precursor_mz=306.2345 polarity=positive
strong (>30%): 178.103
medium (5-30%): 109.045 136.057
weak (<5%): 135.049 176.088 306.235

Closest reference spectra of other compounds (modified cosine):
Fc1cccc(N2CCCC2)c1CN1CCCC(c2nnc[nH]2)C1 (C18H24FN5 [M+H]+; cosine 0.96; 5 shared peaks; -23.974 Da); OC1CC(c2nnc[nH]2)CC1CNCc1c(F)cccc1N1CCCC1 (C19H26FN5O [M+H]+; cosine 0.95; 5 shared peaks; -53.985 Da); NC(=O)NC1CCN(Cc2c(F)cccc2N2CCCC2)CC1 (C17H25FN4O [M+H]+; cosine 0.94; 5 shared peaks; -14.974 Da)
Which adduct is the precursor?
[M+H]+
What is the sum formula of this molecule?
C18H28FN3
Which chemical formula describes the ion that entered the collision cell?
C18H29FN3+
Predicted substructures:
primary amine; tertiary amine; aniline nitrogen; benzene ring; piperidine; pyrrolidine; aryl fluoride
Structural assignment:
CC(N)C1CCN(Cc2c(F)cccc2N2CCCC2)CC1
Which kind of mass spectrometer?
Bruker timsTOF Pro 2
Energy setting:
stepped 20/40/60 eV
Collision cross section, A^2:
168.8
